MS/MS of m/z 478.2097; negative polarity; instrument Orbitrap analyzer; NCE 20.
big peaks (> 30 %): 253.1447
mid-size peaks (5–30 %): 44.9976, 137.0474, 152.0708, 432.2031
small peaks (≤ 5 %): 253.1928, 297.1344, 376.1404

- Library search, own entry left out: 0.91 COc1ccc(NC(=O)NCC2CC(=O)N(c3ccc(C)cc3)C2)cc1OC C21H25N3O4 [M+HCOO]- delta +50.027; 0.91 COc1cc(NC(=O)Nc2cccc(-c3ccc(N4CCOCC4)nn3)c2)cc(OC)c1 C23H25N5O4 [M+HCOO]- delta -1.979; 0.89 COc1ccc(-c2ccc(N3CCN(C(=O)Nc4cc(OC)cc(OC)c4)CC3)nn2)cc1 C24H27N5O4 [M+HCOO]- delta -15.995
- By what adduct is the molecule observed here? [M+HCOO]-
- Formula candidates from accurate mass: C24H27N5O3 (+0.2 ppm), C21H36FNO3S2 (-1.3 ppm), C18H33Cl2N7O (-2.0 ppm), C14H36N5O6PS (-2.1 ppm), C19H36ClF3NO2P (-2.1 ppm); 55 CHNOPSFCl formulas within 5 ppm
- Which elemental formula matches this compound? C24H27N5O3
- Major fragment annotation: 432.2031 C24H26N5O3-; 376.1404 C20H18N5O3-
- Mass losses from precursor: CH2O2 (formic acid from the adduct) to 432.2031
- Sum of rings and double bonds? 14
- Name: 3-(2,4-DIMETHOXYPHENYL)-1-{3-[6-(PIPERIDIN-1-YL)PYRIDAZIN-3-YL]PHENYL}UREA
- What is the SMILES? c1(N2CCCCC2)ccc(-c2cccc(NC(=O)Nc3ccc(OC)cc3OC)c2)nn1
